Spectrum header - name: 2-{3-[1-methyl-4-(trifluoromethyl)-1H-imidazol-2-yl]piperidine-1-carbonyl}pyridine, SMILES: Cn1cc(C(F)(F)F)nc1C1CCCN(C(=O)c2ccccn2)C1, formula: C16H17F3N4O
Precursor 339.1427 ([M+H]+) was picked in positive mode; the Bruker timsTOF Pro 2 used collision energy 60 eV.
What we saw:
78.034 (100) 106.029 (3)[C6H4NO+] 106.065 (4)[C7H8N+] 132.069 (7) 147.093 (6) 157.058 (8)[C7H7F2N2+] 163.049 (13)[C6H6F3N2+] 175.087 (50)[C10H11N2O+] 177.064 (6)[C7H8F3N2+] 182.067 (4) 195.093 (24) 197.089 (4) 201.064 (10)[C9H8F3N2+] 202.072 (9)[C9H9F3N2+] 203.079 (5)[C9H10F3N2+] 217.094 (5)[C10H12F3N2+]
